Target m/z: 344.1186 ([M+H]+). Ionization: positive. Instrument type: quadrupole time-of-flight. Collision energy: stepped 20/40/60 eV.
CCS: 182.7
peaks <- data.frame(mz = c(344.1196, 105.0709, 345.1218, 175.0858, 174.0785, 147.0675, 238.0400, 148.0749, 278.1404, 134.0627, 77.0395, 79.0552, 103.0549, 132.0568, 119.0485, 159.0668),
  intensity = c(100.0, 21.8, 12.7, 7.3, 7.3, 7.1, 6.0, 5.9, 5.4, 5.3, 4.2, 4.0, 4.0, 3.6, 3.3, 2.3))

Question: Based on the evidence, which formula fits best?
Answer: C16H17N5O2S
Question: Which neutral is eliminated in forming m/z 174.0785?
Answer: C8H10O2S
Question: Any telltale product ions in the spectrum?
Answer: 77.0395 = phenyl
Question: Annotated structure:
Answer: Cc1ccc(C)c(S(=O)(=O)Nc2nccc(-c3cnn(C)c3)n2)c1
